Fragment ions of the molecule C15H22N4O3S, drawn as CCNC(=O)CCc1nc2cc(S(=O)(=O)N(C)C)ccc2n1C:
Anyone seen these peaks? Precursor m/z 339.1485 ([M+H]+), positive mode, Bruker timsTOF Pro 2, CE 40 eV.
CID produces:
dominant	186.0793 294.0920
intermediate	145.0766 158.0846 161.0717 209.0387 252.0808 266.0962 293.1073
minor	144.0688 184.0879 185.0947 203.0821 212.0935 251.0491
